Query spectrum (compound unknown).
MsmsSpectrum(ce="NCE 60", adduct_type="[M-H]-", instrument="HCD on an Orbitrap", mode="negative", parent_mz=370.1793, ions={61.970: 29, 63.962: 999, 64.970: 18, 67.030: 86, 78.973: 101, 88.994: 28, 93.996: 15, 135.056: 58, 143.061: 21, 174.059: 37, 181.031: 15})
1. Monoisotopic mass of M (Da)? 371.1879
2. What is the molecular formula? C17H29N3O4S
3. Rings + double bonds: 5
4. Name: rac-N-[(1R,2R)-2-hydroxy-4-[(1H-pyrazol-1-yl)methyl]cyclopentyl]-1-(1-methoxycyclohexyl)methanesulfonamide
5. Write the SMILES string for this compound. COC1(CS(=O)(=O)NC2CC(Cn3cccn3)CC2O)CCCCC1
